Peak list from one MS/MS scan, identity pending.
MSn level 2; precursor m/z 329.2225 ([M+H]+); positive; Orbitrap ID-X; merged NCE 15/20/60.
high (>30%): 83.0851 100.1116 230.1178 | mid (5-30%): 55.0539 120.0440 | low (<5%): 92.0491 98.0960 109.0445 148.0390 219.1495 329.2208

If [M+H]+ is correct, the neutral compound is 329.2225 - 1.0073 = 328.2152 Da.
We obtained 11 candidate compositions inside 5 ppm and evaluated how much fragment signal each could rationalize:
C11H30FN6O2P +0.1 ppm, 90%
C20H28N2O2 +0.4 ppm, 100%
C13H28N8S -1.6 ppm, 89%
C10H26F2N8O2 +1.7 ppm, 90%
C15H29ClN6 +3.0 ppm, 91%
Preferred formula C20H28N2O2 -- +0.4 ppm, RDBE 8, strongest fragment support.
Breaking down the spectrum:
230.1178 C14H16NO2+, loss of C6H13N
120.0440 C7H6NO+, loss of C13H23NO
100.1116 C6H14N+, loss of C14H15NO2
83.0851 C6H11+, loss of C14H18N2O2
55.0539 C4H7+, loss of C16H22N2O2
Explained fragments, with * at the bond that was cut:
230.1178 *C(=O)c1ccccc1NC(=O)C1CCCCC1
100.1116 *N1CCC(C)CC1
83.0851 *C1CCCCC1
Solution: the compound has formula C20H28N2O2 and SMILES CC1CCN(C(=O)c2ccccc2NC(=O)C2CCCCC2)CC1.
